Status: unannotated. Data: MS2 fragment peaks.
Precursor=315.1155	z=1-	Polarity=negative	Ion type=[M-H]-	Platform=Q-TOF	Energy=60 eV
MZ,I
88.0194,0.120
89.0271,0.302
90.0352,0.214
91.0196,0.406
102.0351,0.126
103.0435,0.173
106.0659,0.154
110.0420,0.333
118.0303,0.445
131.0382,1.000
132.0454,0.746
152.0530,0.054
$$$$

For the [M-H]- case the neutral comes to 315.1155 + 1.0073 = 316.1228 Da.
52 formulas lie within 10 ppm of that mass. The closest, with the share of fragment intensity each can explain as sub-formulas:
C17H17FN2O3 +1.4 ppm, 100%
C14H18F2N2O4 -2.2 ppm, 100%
C17H20N2O2S -5.6 ppm, 100%
Coverage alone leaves C17H17FN2O3 and C14H18F2N2O4 tied. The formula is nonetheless C17H17FN2O3 (+1.4 ppm, RDBE 10).
Top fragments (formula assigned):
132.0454 C8H6NO-, loss of C9H10FNO2
131.0382 C8H5NO-, loss of C9H11FNO2
118.0303 C7H4NO-, loss of C10H12FNO2
110.0420 C6H5FN-, loss of C11H11NO3
106.0659 C7H8N-, loss of C10H8FNO3
102.0351 C7H4N-, loss of C10H12FNO3
90.0352 C6H4N-, loss of C11H12FNO3
89.0271 C6H3N-, loss of C11H13FNO3
88.0194 C6H2N-, loss of C11H14FNO3
Rough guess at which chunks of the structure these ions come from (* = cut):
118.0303 *C(=O)Nc1ccc(*)cc1
110.0420 *Nc1cc(*)ccc1F
106.0659 *Cc1ccc(N*)cc1
102.0351 *Cc1ccc(N*)cc1
We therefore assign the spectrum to C(OC)c1ccc(NC(=O)c2ccc(F)c(NC(C)=O)c2)cc1, a compound of formula C17H17FN2O3.
